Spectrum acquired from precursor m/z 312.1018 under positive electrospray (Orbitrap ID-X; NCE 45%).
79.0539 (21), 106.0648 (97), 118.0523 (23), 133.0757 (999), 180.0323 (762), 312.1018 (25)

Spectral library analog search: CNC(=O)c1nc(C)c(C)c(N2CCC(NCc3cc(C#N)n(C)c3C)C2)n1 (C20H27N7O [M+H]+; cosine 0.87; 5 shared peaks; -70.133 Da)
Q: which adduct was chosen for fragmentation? [M+H]+
Molecule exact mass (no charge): 311.0938
Candidate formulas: C11H11F2N7O2 (+0.9 ppm), C16H14ClN5 (+2.4 ppm), C8H12F3N7O3 (-2.7 ppm); 26 CHNOPSFCl formulas within 5 ppm
Formula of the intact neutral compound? C16H14ClN5
Determine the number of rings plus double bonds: 12
Structure, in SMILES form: Clc1ccc2ncnc(N3C4CCC3c3cn[nH]c3C4)c2c1
